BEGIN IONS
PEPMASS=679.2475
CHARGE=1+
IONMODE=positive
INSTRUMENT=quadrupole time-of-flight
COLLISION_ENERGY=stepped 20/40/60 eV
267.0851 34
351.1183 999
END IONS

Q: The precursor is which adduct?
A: [2M+Na]+
Q: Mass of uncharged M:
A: 328.1284
Q: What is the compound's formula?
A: C15H16N6O3
Q: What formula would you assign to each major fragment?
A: 351.1183 C15H16N6NaO3+
Q: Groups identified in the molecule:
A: amide, furan, pyrimidine
Q: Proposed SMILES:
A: Cc1oc2ncn(C)c(=O)c2c1C(=O)Nc1nnc2n1CCCC2
